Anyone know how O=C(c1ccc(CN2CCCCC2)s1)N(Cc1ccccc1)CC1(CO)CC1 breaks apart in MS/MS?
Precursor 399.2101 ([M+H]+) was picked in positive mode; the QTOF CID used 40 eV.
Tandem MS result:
ABUNDANT | 97.011, 91.054
LESS ABUNDANT | 190.123, 187.058, 173.042, 172.113, 132.044, 125.006, 106.065, 105.070, 83.049
LOW ABUNDANCE | 153.070, 123.026, 111.026, 84.080
